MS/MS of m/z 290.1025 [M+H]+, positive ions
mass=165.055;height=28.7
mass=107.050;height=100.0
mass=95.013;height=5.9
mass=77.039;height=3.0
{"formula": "C15H15NO5", "diagnostic_ions": "107.050 = hydroxybenzyl; 77.039 = phenyl", "smiles": "CN(Cc1ccc(OCC(=O)O)cc1)C(=O)c1ccco1", "instrument": "Bruker timsTOF Pro 2", "collision_energy": "40 eV", "ccs": "168.2"}
